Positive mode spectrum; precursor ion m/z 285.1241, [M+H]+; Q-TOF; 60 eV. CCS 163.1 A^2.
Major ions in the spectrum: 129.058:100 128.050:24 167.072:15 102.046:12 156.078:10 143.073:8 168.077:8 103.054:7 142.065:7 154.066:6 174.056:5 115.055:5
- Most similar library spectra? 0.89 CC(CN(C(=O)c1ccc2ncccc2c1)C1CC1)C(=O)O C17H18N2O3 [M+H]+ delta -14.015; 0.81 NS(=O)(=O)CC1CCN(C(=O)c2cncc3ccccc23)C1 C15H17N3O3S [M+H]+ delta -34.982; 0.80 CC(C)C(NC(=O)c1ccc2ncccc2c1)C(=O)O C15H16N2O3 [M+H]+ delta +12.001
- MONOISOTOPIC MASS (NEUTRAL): 284.1161
- Elemental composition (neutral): C16H16N2O3
- Looking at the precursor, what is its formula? C16H17N2O3+
- Product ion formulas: 129.058 C9H7N+, 128.050 C9H6N+
- Proposed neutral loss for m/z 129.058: C7H10NO3
- How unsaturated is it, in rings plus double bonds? 10
- Identify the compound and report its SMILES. CC(C(=O)O)N(C(=O)c1cccc2ccncc12)C1CC1
